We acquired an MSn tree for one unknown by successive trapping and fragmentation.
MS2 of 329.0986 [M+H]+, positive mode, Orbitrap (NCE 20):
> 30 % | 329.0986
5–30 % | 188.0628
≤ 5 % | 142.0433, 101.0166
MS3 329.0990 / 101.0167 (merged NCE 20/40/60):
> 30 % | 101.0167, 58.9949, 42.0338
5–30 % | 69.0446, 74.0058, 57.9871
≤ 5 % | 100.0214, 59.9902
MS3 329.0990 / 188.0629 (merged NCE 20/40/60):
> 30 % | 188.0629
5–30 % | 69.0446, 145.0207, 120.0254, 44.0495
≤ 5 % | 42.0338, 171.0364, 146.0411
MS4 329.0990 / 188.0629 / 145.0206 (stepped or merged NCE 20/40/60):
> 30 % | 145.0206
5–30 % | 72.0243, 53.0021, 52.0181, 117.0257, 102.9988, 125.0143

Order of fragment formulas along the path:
C12H15F2N6OS+, minus C9H10F2N4O gives C3H5N2S+
C12H15F2N6OS+, minus C5H7N3S gives C7H8F2N3O+, minus C2H5N gives C5H3F2N2O+
1. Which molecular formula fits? C12H14F2N6OS
2. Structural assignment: Cc1nsc(N2CCN(c3nc(C(F)F)cc(=O)[nH]3)CC2)n1
